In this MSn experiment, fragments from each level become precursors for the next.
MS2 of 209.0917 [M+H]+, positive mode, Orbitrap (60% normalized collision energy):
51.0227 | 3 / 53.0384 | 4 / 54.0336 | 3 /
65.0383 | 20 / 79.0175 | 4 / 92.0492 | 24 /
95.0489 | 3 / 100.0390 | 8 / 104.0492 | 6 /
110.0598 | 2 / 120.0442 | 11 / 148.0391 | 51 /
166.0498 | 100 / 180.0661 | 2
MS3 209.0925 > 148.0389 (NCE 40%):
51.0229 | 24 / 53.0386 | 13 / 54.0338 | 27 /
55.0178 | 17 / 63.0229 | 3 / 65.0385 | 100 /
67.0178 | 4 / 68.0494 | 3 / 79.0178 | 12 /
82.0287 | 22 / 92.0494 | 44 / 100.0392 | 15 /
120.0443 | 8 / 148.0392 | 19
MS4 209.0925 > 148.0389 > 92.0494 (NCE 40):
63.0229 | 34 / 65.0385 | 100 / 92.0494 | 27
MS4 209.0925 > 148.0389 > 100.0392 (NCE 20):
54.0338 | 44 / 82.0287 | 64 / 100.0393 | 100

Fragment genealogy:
C10H13N2O3+ -(C2H7NO)-> C8H6NO2+ -(C2O2)-> C6H6N+
C10H13N2O3+ -(C2H7NO)-> C8H6NO2+ -(C4)-> C4H6NO2+
Formula	C10H12N2O3
Smiles	C1CNCc2c1[nH]cc(C(=O)OC)c2=O
